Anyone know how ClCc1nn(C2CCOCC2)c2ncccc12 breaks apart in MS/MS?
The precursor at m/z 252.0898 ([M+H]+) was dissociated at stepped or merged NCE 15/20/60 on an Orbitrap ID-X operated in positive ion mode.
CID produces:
57.070 | 24
85.064 | 41
104.049 | 108
132.055 | 191
133.063 | 271
168.032 | 1000
